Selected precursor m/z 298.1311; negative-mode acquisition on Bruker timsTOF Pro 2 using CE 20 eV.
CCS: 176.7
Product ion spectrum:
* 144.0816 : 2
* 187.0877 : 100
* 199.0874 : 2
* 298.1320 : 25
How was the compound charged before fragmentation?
[M-H]-
What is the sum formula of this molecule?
C15H17N5O2
Structure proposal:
Cc1ccc2[nH]c(C(=O)NCc3n[nH]c(=O)n3C)cc2c1C
